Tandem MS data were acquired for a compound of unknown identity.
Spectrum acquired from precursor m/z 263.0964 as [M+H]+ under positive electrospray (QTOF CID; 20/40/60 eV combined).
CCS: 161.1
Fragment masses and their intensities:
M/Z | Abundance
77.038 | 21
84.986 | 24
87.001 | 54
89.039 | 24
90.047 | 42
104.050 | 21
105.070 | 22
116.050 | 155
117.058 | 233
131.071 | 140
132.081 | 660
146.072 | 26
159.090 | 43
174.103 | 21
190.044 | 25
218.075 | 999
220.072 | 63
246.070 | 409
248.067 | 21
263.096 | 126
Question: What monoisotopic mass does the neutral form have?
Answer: 262.0888
Question: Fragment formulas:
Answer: 246.070 C12H12N3OS+, 218.075 C11H12N3S+, 90.047 C7H6+
Question: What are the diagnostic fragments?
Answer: 77.038 = phenyl
Question: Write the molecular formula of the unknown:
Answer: C12H14N4OS
Question: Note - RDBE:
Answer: 8
Question: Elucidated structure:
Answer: CCc1ccc(-c2nnc(SCC(N)=O)[nH]2)cc1
Question: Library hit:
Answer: 2-{[5-(4-ethylphenyl)-4H-1,2,4-triazol-3-yl]sulfanyl}acetamide
